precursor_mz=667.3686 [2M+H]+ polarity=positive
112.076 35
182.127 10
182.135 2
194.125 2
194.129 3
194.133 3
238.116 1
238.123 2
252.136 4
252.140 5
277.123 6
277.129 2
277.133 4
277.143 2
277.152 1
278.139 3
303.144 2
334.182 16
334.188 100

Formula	C16H23N5O3
Smiles	CCc1ocnc1C(=O)NCC1OCCN(C)C1c1cncn1C
Name	5-ethyl-N-{[(2S,3S)-4-methyl-3-(1-methyl-1H-imidazol-5-yl)morpholin-2-yl]methyl}-1,3-oxazole-4-carboxamide
Instrument	Bruker timsTOF Pro 2
Collision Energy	40 eV
Ccs	253.6
